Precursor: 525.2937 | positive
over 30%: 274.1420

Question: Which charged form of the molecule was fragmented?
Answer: [2M+Na]+
Question: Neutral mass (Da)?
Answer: 251.1521
Question: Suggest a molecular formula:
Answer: C14H21NO3
Question: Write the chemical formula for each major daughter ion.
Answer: 274.1420 C14H21NNaO3+
Question: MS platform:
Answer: Bruker timsTOF Pro 2
Question: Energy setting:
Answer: 40 eV
Question: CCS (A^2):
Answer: 231.0
